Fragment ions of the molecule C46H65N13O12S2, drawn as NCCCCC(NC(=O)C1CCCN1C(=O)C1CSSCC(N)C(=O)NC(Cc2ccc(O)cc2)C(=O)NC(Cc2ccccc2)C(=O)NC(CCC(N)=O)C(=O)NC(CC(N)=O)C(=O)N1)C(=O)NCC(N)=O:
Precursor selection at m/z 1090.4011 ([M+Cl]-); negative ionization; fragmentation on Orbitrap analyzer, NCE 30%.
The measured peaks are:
big peaks (> 30 %): 523.2303, 464.2227, 399.1829, 367.2086, 298.1883 [C13H24N5O3-], 139.0505
